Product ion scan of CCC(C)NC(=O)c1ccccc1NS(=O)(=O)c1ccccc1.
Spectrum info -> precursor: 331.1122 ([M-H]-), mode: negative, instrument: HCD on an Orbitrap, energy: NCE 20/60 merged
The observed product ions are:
331.1121 | 100.0 / 232.0428 | 9.3 / 191.1181 | 2.8 / 168.0810 | 26.9 / 166.0653 | 6.8 / 141.0008 | 15.3 / 93.0339 | 4.3 / 92.0499 | 14.2 / 91.0421 | 7.6
